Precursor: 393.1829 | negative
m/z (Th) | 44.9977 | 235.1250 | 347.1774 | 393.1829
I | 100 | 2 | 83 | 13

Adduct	[M+HCOO]-
Formula	C19H25FN2O3
Fragments	347.1774 C19H24FN2O3-
Smiles	O=C(NCc1ccc(F)cc1)C1CCN(C(=O)C2(O)CCCC2)CC1
Instrument	Orbitrap ID-X
Collision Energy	15% (normalized)
